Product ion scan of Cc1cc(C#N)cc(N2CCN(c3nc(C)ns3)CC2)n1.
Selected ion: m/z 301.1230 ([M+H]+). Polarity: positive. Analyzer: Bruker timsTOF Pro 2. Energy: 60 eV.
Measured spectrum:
mz,intensity
69.045,5
74.006,16
90.034,75
101.017,14
117.045,100
119.061,6
133.076,16
134.072,10
158.072,16
160.087,30
170.072,12
171.079,6
176.028,10
186.102,9
